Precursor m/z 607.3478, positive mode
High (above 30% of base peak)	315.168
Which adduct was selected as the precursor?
[2M+Na]+
If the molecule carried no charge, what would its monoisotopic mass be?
292.1787
Best-fit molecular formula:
C16H24N2O3
Parent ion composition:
C32H48N4NaO6+
What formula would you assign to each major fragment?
315.168 C16H24N2NaO3+
Instrument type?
Bruker timsTOF Pro 2
CE:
20/40/60 eV combined
Collision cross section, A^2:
237.7
